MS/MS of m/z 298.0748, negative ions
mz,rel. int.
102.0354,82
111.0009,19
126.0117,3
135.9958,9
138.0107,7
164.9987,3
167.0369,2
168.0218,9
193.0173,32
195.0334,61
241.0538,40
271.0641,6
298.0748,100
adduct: [M-H]-
candidate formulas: C8H18ClN5O3S (+0.6 ppm), C16H14ClN3O (-1.5 ppm), C10H19Cl2N3O3 (+5.8 ppm), C11H16F3NO3S (+5.9 ppm), C15H19Cl2NO (-7.7 ppm); 37 CHNOPSFCl formulas within 10 ppm
formula: C16H14ClN3O
fragments: 241.0538 C14H10ClN2-; 195.0334 C9H8ClN2O-; 102.0354 C7H4N-
smiles: c1(CNc2ccc(Cl)cc2C(=O)NC)ccccc1C#N
instrument: Bruker timsTOF Pro 2
collision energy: stepped 20/40/60 eV
ccs: 171.0
